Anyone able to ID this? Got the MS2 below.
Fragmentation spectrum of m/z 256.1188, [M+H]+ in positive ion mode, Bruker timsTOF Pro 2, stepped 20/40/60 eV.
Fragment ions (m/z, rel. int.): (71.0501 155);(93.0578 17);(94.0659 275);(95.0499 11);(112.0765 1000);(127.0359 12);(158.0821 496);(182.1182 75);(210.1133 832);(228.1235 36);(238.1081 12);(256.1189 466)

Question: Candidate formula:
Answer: C12H17NO5
Question: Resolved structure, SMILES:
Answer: O=C(O)C1CC2OCCC2N1C(=O)C1CCCO1
